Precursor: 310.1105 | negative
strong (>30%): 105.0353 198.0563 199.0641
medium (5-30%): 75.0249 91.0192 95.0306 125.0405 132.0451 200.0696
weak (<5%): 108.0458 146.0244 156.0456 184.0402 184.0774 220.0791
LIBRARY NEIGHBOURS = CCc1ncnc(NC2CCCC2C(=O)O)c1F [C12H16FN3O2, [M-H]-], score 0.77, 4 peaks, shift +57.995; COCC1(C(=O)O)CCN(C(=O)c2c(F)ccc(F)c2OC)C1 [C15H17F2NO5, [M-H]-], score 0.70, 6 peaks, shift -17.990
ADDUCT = [M-H]-
CANDIDATE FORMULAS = C19H13N5 (+2.2 ppm), C15H18FNO5 (+2.8 ppm), C13H20F3NO2S (+3.5 ppm); 37 CHNOPSFCl formulas within 10 ppm
FORMULA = C15H18FNO5
GROUPS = carboxylic acid; amide; methoxy; benzene ring; pyrrolidine; aryl fluoride
SMILES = c1(C(=O)N2CCC(COC)(C(=O)O)C2)cccc(OC)c1F
INSTRUMENT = Bruker timsTOF Pro 2
COLLISION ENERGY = 40 eV
CCS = 175.4
